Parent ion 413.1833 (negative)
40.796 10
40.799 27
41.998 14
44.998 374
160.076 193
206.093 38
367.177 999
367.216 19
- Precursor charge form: [M+HCOO]-
- Candidate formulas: C11H26FN8O3P (+0.4 ppm), C20H24N4O3 (+0.7 ppm), C10H22F2N10O3 (+1.8 ppm), C15H24F4N4O2 (+4.2 ppm); 31 CHNOPSFCl formulas within 5 ppm
- Identify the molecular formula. C20H24N4O3
- Major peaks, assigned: 367.177 C20H23N4O3-; 206.093 C10H12N3O2-; 160.076 C10H10NO-
- Annotated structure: O=C1CCc2cc(CC(=O)NC3CC(Cn4cccn4)CC3O)ccc2N1
- Instrument: Orbitrap ID-X
- CE: NCE 20
